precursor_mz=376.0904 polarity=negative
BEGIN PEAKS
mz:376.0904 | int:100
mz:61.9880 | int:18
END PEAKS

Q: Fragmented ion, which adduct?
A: [M+Cl]-
Q: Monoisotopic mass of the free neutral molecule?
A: 341.1198
Q: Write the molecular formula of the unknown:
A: C18H19N3O2S
Q: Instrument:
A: Orbitrap ID-X
Q: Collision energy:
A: NCE 15/20/60 merged
